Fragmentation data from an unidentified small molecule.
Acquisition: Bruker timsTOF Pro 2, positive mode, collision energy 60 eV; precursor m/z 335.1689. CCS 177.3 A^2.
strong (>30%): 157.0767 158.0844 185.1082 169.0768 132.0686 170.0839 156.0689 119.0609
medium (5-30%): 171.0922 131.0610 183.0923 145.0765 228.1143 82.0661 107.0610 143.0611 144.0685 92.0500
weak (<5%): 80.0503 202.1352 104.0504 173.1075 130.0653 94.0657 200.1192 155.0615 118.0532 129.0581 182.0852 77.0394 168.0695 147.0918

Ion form [M+H]+; neutral M computed as 335.1689 - 1.0073 = 334.1616.
Accurate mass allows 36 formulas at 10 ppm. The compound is C17H20F2N4O (+3.3 ppm, 9 rings plus double bonds).
Here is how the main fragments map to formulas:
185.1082 C9H14FN2O+, loss of C8H7FN2
169.0768 C8H10FN2O+, loss of C9H11FN2
158.0844 C10H10N2+, loss of C7H11F2N2O
157.0767 C7H10FN2O+, loss of C10H11FN2
132.0686 C8H8N2+, loss of C9H13F2N2O
Assign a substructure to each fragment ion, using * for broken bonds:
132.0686 *C(*)c1nc2ccccc2[nH]1
Annotated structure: 4-(1H-1,3-benzodiazol-2-yl)-N-(3,3-difluorocyclobutyl)piperidine-1-carboxamide (C17H20F2N4O), O=C(NC1CC(F)(F)C1)N1CCC(c2nc3ccccc3[nH]2)CC1
